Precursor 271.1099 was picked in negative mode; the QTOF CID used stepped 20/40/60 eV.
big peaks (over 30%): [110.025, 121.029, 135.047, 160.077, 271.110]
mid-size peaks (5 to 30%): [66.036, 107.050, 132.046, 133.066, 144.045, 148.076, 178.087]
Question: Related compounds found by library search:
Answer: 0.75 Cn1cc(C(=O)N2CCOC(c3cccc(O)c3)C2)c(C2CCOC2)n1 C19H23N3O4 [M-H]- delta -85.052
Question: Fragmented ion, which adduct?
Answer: [M-H]-
Question: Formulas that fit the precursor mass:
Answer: C9H22Cl2N4O (+0.4 ppm), C15H16N2O3 (+4.0 ppm), C13H18F2N2S (+4.8 ppm), C7H20N4O5S (+6.4 ppm); 27 CHNOPSFCl formulas within 10 ppm
Question: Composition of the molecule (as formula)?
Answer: C15H16N2O3
Question: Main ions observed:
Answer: 178.087 C10H12NO2-; 160.077 C10H10NO-; 135.047 C8H7O2-; 121.029 C7H5O2-; 110.025 C5H4NO2-
Question: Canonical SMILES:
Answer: O=C(c1ccc[nH]1)N1CCOC(c2cccc(O)c2)C1
Question: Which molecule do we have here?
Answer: 3-[4-(1H-pyrrole-2-carbonyl)morpholin-2-yl]phenol
